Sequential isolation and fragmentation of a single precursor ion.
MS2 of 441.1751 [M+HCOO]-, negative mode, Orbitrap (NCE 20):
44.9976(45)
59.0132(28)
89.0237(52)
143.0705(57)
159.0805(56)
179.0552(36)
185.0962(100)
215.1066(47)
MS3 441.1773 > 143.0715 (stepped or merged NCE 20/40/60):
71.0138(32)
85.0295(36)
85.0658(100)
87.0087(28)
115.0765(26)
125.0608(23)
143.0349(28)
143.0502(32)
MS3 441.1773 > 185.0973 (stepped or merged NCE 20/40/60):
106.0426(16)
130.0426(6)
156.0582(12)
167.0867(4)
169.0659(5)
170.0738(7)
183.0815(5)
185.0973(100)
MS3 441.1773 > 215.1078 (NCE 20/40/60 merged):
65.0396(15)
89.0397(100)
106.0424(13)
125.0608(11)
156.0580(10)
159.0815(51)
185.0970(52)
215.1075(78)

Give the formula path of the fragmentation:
C21H29O10- -(C14H18O7)-> C7H11O3-
C21H29O10- -(C8H16O9)-> C13H13O-
C21H29O10- -(C7H14O8)-> C14H15O2-
Q: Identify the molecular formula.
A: C20H28O8
Q: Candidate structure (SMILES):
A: CC=CC#CC#CC(O)C(C=CCCCO)OC1OC(CO)C(O)C(O)C1O
Q: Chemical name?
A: Lobetyolin
Q: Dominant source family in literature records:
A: Campanulaceae
